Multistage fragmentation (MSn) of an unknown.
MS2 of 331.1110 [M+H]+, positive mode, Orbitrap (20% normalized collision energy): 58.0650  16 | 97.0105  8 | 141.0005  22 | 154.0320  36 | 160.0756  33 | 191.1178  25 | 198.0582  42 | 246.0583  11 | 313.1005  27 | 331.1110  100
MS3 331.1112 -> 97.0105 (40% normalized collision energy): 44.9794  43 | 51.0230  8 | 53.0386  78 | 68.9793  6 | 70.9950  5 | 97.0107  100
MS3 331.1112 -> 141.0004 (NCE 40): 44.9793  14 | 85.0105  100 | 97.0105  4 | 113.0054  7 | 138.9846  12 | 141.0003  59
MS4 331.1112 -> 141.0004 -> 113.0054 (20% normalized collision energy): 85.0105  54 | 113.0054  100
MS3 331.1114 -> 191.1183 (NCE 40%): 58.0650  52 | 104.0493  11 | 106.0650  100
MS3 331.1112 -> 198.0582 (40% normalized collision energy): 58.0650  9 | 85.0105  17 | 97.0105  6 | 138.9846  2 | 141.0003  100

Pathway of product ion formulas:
C17H19N2O3S+ -(C12H14N2O3)-> C5H5S+
C17H19N2O3S+ -(C11H14N2O)-> C6H5O2S+ -(CO)-> C5H5OS+
C17H19N2O3S+ -(C6H4O2S)-> C11H15N2O+
C17H19N2O3S+ -(C8H7NO)-> C9H12NO2S+
- Molecular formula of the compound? C17H18N2O3S
- Compound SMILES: CN(Cc1ccsc1C(=O)O)C1CCN(c2ccccc2)C1=O
